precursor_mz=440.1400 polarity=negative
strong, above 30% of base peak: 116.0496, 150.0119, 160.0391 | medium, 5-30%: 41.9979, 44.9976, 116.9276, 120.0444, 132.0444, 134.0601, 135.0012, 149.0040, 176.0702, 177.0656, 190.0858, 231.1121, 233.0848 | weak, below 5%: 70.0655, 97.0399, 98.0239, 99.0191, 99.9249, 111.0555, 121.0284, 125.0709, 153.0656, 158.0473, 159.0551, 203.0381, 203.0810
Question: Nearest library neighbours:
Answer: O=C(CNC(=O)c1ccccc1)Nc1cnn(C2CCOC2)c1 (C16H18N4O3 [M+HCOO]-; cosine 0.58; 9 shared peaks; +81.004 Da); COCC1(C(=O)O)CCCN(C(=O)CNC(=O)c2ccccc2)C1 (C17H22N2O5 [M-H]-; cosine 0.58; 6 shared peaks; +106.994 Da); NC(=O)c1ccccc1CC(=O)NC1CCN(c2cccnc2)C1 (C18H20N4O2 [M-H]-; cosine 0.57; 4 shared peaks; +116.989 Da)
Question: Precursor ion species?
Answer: [M+HCOO]-
Question: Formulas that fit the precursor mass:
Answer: C20H21N5O2S (+0.5 ppm), C12H25N7O4S2 (+2.2 ppm), C9H21ClF3N9O3 (+2.5 ppm), C11H22ClN9O5 (-3.7 ppm), C10H28ClFN7O2PS (-4.4 ppm); 63 CHNOPSFCl formulas within 5 ppm
Question: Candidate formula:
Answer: C20H21N5O2S
Question: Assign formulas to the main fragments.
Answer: 41.9979 CNO-
Question: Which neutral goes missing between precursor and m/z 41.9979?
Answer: C20H22N4O3S
Question: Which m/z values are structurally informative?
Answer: 41.9979 = cyanate
Question: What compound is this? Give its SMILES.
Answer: O=C(CNC(=O)c1ccccc1)NC1CCN(c2nc3cccnc3s2)CC1
Question: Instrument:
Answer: Orbitrap ID-X
Question: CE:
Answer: NCE 60%
